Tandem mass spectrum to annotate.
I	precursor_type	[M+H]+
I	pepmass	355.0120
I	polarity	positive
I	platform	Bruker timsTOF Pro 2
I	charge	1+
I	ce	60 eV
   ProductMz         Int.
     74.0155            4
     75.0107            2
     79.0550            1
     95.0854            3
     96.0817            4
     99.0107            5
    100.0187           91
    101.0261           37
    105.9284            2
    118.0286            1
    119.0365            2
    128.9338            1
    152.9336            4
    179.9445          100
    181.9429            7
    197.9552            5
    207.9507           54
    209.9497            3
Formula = C14H15BrN2O2S
Smiles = CC1=C(C)CN(S(=O)(=O)c2ccc(C#N)c(Br)c2)CC1
